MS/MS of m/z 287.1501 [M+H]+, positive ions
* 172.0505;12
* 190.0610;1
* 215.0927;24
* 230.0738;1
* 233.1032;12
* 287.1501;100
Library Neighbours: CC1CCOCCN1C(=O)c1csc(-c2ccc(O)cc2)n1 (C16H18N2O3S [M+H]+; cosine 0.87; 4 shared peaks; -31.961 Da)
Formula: C15H18N4O2
Groups: amide; pyridine; pyrazole
Smiles: CC1CCOCCN1C(=O)c1ccnc(-n2cccn2)c1
Instrument: Orbitrap ID-X
Collision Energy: NCE 20
